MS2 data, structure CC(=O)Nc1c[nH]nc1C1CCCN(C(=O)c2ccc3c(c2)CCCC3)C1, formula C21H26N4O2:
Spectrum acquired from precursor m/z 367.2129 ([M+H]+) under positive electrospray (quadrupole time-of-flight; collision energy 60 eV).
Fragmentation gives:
abundant (>30%): 91.0543 [C7H7+], 131.0861 [C10H11+], 159.0811 [C11H11O+]
less abundant (5-30%): 103.0546 [C8H7+], 115.0547 [C9H7+], 116.0624 [C9H8+], 129.0703 [C10H9+]
low abundance (<5%): 128.0620 [C10H8+]
CCS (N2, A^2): 192.4
